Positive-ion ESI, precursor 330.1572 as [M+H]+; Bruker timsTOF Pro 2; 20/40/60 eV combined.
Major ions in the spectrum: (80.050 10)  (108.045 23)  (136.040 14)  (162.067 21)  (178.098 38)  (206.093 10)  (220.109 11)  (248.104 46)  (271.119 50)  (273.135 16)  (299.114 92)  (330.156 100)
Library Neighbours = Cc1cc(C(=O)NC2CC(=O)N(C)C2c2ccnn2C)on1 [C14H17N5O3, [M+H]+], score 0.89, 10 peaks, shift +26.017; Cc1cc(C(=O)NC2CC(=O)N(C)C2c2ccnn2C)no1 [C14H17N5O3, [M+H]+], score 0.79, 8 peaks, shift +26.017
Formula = C16H19N5O3
Precursor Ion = C16H20N5O3+
Fragments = 299.114 C15H15N4O3+, 271.119 C14H15N4O2+, 248.104 C12H14N3O3+, 178.098 C9H12N3O+, 108.045 C6H6NO+
Groups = amide, lactam, pyrazole
Smiles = CN1C(=O)CC(NC(=O)c2cc(C3CC3)no2)C1c1ccnn1C
